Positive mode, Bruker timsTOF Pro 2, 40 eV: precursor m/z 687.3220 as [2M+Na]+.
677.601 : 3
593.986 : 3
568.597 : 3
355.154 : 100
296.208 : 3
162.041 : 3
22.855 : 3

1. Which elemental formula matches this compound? C17H21FN4O2
